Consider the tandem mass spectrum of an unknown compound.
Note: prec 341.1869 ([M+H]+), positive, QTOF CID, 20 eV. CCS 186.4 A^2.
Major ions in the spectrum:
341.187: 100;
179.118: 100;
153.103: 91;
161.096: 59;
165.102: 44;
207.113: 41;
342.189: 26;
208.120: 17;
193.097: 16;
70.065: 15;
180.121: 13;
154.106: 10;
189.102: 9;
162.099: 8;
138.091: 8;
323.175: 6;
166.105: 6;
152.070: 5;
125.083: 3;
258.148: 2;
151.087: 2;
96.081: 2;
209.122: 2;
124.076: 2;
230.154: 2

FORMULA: C20H24N2O3
SMILES: Cc1cc(C2CCCN2C(=O)C(C)Oc2ccc3c(c2)CCC3)no1
NAME: 2-(2,3-dihydro-1H-inden-5-yloxy)-1-[2-(5-methyl-1,2-oxazol-3-yl)pyrrolidin-1-yl]propan-1-one
